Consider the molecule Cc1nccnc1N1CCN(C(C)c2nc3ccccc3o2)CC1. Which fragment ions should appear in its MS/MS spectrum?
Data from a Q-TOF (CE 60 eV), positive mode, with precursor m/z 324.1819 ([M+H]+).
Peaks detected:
{93.045 49 / 109.076 19 / 120.058 17 / 134.072 44 / 136.087 80 / 146.072 15 / 147.079 21 / 162.103 100}
Ion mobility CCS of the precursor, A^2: 178.4
